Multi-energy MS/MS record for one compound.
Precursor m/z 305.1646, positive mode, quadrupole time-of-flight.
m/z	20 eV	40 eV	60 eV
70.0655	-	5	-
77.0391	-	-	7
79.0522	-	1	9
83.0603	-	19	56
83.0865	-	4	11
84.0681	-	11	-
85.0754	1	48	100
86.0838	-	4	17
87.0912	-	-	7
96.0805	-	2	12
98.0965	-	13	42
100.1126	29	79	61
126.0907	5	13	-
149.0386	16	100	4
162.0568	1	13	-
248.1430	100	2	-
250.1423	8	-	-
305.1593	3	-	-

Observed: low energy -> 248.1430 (C10H22N3O2S+) base peak; high energy -> 85.0754 (C4H9N2+) base peak.
{"adduct": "[M+H]+", "fragments": "248.1430 C10H22N3O2S+, 162.0568 C6H12NO2S+, 100.1126 C6H14N+, 98.0965 C6H12N+, 96.0805 C6H10N+, 86.0838 C4H10N2+, 85.0754 C4H9N2+, 84.0681 C4H8N2+", "formula": "C12H24N4O3S", "smiles": "CNC(=O)N1CCN(S(=O)(=O)N2CCCCCC2)CC1"}
